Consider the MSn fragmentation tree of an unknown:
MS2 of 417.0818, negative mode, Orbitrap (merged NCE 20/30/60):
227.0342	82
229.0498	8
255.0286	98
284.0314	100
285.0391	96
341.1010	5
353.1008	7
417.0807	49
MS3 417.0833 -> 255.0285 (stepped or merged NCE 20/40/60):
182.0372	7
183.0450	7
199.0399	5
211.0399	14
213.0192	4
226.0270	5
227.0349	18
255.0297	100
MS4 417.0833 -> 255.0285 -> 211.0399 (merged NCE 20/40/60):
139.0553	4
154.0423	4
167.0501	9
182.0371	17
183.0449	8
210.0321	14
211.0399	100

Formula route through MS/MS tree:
C20H17O10- -(C6H10O5)-> C14H7O5- -(CO2)-> C13H7O3-
{"adduct": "[M-H]-", "formula": "C20H18O10", "class": "Flavonoid glycosides", "np_class": "Shikimates and Phenylpropanoids > Flavonoids > Flavonols", "name": "Juglanin", "smiles": "O=c1c(OC2OC(CO)C(O)C2O)c(-c2ccc(O)cc2)oc2cc(O)cc(O)c12", "reported_from": "Rosa gallica, Polygonum aviculare and 25 more"}
